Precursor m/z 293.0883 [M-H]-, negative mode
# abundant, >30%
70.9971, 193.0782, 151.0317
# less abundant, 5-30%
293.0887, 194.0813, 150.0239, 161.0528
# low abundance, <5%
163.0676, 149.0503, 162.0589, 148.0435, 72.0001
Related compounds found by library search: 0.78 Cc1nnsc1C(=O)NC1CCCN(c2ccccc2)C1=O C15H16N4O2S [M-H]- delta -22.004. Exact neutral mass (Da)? 294.0951. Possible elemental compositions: C13H15FN4OS (+1.8 ppm), C15H16ClFN2O (+7.0 ppm), C11H19ClN2O5 (-9.1 ppm); 38 CHNOPSFCl formulas within 10 ppm. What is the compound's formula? C13H15FN4OS. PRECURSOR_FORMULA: C13H14FN4OS-. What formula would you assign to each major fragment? 193.0782 C10H10FN2O-; 163.0676 C9H8FN2-; 161.0528 C9H6FN2-; 151.0317 C7H4FN2O-; 150.0239 C7H3FN2O-. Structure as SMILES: s1nnc(C)c1C(=O)Nc1ccc(F)cc1NC(C)C. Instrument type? Bruker timsTOF Pro 2. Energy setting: stepped 20/40/60 eV. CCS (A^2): 165.6.
